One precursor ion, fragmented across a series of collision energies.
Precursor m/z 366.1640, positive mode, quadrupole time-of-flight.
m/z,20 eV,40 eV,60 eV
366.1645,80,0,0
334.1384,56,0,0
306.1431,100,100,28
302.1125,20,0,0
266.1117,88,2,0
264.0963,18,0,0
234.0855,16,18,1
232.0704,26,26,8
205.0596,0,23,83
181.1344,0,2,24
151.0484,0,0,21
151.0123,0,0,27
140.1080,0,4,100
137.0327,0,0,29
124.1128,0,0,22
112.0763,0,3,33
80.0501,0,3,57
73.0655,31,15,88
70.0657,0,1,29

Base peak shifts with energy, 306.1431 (C13H19F3N3O2+) first, then 140.1080 (C8H14NO+) at the top of the ramp.
Q: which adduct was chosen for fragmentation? [M+H]+. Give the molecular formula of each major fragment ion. 334.1384 C14H19F3N3O3+, 306.1431 C13H19F3N3O2+, 266.1117 C10H15F3N3O2+, 264.0963 C10H13F3N3O2+, 234.0855 C9H11F3N3O+, 232.0704 C9H9F3N3O+, 151.0484 C5H6F3N2+, 151.0123 C4H2F3N2O+. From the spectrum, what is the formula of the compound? C15H22F3N3O4. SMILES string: FC(F)(F)Cc1noc(C2(OC)CCN(C(=O)C(C)(C)OC)CC2)n1.
